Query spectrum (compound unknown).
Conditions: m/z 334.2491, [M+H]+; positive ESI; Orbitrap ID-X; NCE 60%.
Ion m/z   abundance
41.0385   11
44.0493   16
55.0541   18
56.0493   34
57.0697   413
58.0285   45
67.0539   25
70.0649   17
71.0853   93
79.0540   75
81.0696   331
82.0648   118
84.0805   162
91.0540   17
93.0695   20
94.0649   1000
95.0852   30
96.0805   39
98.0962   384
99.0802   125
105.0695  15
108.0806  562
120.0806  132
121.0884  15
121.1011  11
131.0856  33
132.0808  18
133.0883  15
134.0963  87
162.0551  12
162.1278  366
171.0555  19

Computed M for [M+H]+: 334.2491 - 1.0073 = 333.2418
Note: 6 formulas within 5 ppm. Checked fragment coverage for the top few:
C19H31N3O2 +0.6 ppm, 100%
C12H31N9S -1.5 ppm, 80%
C16H32FN3O3 -2.8 ppm, 44%
C14H32ClN7 +3.2 ppm, 40%
C17H36NO3P -4.4 ppm, 44%
With C19H31N3O2, the peak at m/z 99.0802 becomes C6H11O+; with C12H31N9S it stays unassigned.
Final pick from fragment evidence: C19H31N3O2, at +0.6 ppm, RDBE 6.
What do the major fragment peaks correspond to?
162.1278 C11H16N+, loss of C8H16N2O2
108.0806 C7H10N+, loss of C12H22N2O2
98.0962 C6H12N+, loss of C13H20N2O2
94.0649 C6H8N+, loss of C13H24N2O2
57.0697 C4H9+, loss of C15H23N3O2; butyl cation
The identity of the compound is Cn1cccc1C1CCCCCN1C(=O)CNC(=O)CC(C)(C)C, formula C19H31N3O2.
